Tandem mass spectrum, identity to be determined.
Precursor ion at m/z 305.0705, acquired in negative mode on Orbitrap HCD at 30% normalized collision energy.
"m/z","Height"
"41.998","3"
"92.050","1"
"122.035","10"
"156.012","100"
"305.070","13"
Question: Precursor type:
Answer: [M-H]-
Question: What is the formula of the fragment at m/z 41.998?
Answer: CNO-
Question: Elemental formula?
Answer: C13H14N4O3S
Question: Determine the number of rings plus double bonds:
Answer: 9
Question: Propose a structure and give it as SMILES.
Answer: C(CNC(=O)c1cnccn1)NS(=O)(=O)c1ccccc1
